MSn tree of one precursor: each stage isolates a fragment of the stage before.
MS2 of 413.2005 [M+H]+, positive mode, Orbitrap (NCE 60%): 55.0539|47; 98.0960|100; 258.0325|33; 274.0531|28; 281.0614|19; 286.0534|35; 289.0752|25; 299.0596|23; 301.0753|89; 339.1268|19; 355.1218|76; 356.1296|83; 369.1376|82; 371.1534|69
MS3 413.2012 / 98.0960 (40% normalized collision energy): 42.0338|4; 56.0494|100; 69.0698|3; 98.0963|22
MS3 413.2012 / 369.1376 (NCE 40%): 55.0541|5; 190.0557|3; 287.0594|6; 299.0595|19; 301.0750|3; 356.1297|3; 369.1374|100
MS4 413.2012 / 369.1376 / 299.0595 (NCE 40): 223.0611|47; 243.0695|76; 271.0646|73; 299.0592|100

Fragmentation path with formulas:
C22H29N4O2S+, minus C16H17N3O2S gives C6H12N+
C22H29N4O2S+, minus C3H8 gives C19H21N4O2S+, minus C5H10 gives C14H11N4O2S+
Formula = C22H28N4O2S
Smiles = C1CN(c2nc(SC)nc(-c3ccc(OCCC)c(OC)c3)c2C#N)CCC1C
